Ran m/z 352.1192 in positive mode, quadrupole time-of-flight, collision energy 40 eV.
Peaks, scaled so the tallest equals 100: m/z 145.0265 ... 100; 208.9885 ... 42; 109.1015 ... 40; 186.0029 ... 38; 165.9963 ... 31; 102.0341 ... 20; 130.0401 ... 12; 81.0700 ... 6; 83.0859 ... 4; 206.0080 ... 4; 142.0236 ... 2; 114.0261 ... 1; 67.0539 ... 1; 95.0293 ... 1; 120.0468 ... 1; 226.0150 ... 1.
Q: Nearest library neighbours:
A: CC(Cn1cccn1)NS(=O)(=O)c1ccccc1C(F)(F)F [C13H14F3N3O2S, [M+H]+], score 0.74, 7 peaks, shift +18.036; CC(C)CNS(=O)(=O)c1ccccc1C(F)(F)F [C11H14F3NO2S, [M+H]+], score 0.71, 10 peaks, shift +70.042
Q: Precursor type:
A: [M+H]+
Q: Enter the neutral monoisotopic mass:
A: 351.1116
Q: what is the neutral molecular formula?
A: C15H20F3NO3S
Q: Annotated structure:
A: O=S(=O)(NC1CCCCCC1CO)c1ccccc1C(F)(F)F
Q: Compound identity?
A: N-[2-(hydroxymethyl)cycloheptyl]-2-(trifluoromethyl)benzene-1-sulfonamide
